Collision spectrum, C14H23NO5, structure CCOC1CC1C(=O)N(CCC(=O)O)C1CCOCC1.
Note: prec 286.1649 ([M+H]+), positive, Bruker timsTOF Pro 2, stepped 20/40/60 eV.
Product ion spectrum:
strong (> 30 %) | 85.0292 156.0656 174.1125 240.1239
medium (5–30 %) | 67.0545 96.0448 114.0925 138.0549
weak (≤ 5 %) | 83.0498 102.0548 120.0805 172.0984 184.0965 268.1569
Ion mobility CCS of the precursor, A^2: 165.9
